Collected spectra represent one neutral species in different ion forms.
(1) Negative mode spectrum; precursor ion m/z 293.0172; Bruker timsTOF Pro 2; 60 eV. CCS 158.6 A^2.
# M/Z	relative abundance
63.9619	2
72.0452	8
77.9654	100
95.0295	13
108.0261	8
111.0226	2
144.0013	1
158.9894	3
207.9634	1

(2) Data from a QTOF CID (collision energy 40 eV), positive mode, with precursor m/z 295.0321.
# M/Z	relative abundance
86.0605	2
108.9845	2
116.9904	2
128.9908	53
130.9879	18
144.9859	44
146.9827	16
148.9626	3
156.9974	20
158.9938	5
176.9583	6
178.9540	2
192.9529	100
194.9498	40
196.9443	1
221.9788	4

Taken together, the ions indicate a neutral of 294.0245 from 293.0172 as [M-H]-, 294.0248 from 295.0321 as [M+H]+.
What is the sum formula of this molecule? C10H12ClFN2O3S. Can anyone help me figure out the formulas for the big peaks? from the [M-H]- precursor, 95.0295 C6H4F-, 77.9654 NO2S-, 72.0452 C3H6NO-. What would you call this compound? 3-(2-chloro-4-fluorobenzenesulfonamido)-N-methylpropanamide. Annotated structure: CNC(=O)CCNS(=O)(=O)c1ccc(F)cc1Cl.
